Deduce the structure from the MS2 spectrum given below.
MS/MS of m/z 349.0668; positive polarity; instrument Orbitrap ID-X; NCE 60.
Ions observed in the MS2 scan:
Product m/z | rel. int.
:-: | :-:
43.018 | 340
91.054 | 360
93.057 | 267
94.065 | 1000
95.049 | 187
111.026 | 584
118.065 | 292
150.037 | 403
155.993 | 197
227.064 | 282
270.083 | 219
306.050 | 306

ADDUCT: [M+H]+
FORMULA: C16H16N2O3S2
GROUPS: aniline nitrogen, benzene ring, furan, thiazole
SMILES: Cc1cc(-c2csc(Nc3ccc(S(C)(=O)=O)cc3)n2)c(C)o1
